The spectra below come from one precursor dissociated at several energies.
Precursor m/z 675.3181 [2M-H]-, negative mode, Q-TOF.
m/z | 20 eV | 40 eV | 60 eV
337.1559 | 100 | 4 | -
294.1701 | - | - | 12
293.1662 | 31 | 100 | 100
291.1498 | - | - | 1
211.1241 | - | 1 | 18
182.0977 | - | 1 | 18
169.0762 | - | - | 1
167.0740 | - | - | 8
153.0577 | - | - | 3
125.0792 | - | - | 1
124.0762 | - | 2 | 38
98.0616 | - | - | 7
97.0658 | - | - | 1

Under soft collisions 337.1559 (C20H21N2O3-) leads; under hard collisions 293.1662 (C19H21N2O-) leads.
fragments	337.1559 C20H21N2O3-, 293.1662 C19H21N2O-, 211.1241 C14H15N2-, 182.0977 C13H12N-, 124.0762 C7H10NO-
formula	C20H22N2O3
smiles	O=C(O)C1(C(=O)N2CCC(c3ccnc4ccccc34)CC2)CCC1
